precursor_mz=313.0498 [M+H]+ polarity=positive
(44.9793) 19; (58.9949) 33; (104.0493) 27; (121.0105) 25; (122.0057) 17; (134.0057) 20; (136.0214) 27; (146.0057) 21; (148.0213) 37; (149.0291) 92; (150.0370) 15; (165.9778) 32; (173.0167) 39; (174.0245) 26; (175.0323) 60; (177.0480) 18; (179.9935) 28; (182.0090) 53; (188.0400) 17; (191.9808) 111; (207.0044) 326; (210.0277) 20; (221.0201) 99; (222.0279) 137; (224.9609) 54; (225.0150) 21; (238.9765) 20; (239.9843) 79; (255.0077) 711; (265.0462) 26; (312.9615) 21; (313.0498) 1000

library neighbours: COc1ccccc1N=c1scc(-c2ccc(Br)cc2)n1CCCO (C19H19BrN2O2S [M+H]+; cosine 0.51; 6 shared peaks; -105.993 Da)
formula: C13H16N2OS3
fragments: 255.0077 C10H11N2S3+, 222.0279 C10H10N2S2+, 207.0044 C9H7N2S2+
smiles: CSc1nc(SC)c2c3c(sc2n1)COC(C)(C)C3
name: 6,6-dimethyl-2,4-bis(methylsulfanyl)-5,8-dihydro-6H-pyrano[4',3':4,5]thieno[2,3-d]pyrimidine
instrument: Orbitrap ID-X, MSn scans merged into one pseudo-MS2
collision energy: stepped or merged NCE 20/40/45/60
